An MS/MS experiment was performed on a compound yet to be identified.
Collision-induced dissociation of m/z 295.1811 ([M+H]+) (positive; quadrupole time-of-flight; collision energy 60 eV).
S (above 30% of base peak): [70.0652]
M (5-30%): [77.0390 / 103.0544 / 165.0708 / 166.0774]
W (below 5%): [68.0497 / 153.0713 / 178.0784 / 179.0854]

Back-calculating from [M+H]+, 295.1811 - 1.0073 yields a neutral mass of 294.1738 Da.
15 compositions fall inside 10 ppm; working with C19H22N2O (+2.1 ppm; RDBE 10).
Explained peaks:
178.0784 C14H10+, loss of C5H13N2O
166.0774 C13H10+, loss of C6H13N2O
165.0708 C13H9+, loss of C6H14N2O
103.0544 C8H7+, loss of C11H16N2O
77.0390 C6H5+, loss of C13H18N2O; phenyl
70.0652 C4H8N+, loss of C15H15NO; pyrrolinium (proline/pyrrolidine immonium)
68.0497 C4H6N+, loss of C15H17NO
Fragment-to-structure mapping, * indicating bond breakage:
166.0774 *C(c1ccccc1)c1ccccc1
165.0708 *C(c1ccccc1)c1ccccc1
70.0652 *C1CCCN1
68.0497 *C1CCCN1
We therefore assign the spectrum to O=C(NCC(c1ccccc1)c1ccccc1)C1CCCN1, a compound of formula C19H22N2O.
Stereo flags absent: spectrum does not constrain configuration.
